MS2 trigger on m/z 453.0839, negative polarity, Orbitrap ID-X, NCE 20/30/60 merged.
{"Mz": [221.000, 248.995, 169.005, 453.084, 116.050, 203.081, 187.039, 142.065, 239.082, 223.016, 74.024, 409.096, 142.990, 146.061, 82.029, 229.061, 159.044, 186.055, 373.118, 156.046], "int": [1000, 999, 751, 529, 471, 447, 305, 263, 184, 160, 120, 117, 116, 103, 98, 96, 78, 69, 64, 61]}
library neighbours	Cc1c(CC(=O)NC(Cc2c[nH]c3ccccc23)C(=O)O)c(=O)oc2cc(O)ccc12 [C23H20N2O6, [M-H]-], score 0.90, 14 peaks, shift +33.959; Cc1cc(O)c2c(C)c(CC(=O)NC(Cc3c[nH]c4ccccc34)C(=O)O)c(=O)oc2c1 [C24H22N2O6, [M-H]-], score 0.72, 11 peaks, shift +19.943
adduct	[M-H]-
neutral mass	454.0932
formula	C23H19ClN2O6
fragments	248.995 C12H6ClO4-, 221.000 C11H6ClO3-, 116.050 C8H6N-
class	Organic acids and derivatives > Carboxylic acids and derivatives
smiles	Cc1c(CC(=O)NC(Cc2c[nH]c3ccccc23)C(=O)O)c(=O)oc2cc(O)c(Cl)cc12
